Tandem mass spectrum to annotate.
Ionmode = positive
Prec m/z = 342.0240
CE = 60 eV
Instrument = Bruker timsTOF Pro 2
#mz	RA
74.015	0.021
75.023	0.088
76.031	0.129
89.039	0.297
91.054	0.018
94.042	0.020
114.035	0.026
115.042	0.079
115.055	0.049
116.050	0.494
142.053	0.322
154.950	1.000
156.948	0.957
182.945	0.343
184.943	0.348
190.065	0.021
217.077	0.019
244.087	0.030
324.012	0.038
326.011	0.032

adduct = [M+H]+
formula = C16H12BrN3O
smiles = O=C(Nc1ccn(-c2ccccc2)n1)c1ccccc1Br
